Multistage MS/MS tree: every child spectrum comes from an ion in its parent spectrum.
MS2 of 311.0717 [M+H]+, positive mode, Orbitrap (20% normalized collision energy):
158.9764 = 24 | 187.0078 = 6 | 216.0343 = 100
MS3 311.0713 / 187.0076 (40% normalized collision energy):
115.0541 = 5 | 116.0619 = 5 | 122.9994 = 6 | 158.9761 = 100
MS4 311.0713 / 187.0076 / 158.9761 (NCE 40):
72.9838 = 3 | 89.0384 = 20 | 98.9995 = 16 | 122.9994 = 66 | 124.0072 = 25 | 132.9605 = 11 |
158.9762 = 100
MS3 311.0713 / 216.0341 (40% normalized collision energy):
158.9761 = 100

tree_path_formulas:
C15H17Cl2N2O+, minus C6H8N2O gives C9H9Cl2+, minus C2H4 gives C7H5Cl2+
C15H17Cl2N2O+, minus C5H5NO gives C10H12Cl2N+
formula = C15H16Cl2N2O
smiles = CC(CNCc1ccc(Cl)c(Cl)c1)Oc1ccccn1
